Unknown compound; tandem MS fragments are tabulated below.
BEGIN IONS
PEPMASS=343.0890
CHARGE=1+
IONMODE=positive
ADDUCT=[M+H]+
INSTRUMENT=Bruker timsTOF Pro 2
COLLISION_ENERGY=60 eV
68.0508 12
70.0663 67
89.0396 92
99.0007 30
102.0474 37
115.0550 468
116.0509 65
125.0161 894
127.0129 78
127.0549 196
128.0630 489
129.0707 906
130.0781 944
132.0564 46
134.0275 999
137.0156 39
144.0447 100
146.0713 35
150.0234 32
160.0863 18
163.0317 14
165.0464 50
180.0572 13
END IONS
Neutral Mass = 342.0805
Precursor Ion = C15H20ClN2O3S+
Fragments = 134.0275 C4H8NO2S+; 130.0781 C10H10+; 129.0707 C10H9+
Formula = C15H19ClN2O3S
Smiles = O=C(CN1CCCS1(=O)=O)N1CCCC1c1ccc(Cl)cc1
